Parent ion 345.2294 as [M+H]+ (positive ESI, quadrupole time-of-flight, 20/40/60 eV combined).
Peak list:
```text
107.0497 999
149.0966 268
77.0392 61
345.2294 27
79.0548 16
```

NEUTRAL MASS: 344.2212
PRECURSOR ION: C19H29N4O2+
FRAGMENTS: 149.0966 C10H13O+; 107.0497 C7H7O+; 77.0392 C6H5+
DIAGNOSTIC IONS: 107.0497 = hydroxybenzyl; 77.0392 = phenyl
FORMULA: C19H28N4O2
RDBE: 8
GROUPS: alcohol, secondary amine, benzene ring
SMILES: Cc1nnc(C2CC(O)C(CNCc3ccc(OC(C)C)cc3)C2)[nH]1
